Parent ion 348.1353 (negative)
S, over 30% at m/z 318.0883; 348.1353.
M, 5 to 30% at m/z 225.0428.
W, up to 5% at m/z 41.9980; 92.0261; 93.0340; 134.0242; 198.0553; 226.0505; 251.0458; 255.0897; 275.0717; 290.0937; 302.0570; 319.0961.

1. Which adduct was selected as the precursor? [M-H]-
2. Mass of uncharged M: 349.1426
3. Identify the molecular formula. C20H19N3O3
4. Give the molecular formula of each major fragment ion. 319.0961 C18H13N3O3-; 318.0883 C18H12N3O3-; 255.0897 C15H13NO3-; 225.0428 C13H7NO3-; 41.9980 CNO-
5. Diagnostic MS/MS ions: 41.9980 = cyanate
6. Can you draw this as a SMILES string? CCOc1ccc(C(=O)Nc2ccc(Oc3ccc(C)nn3)cc2)cc1
7. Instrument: Orbitrap ID-X
8. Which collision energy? stepped or merged NCE 20/45/60
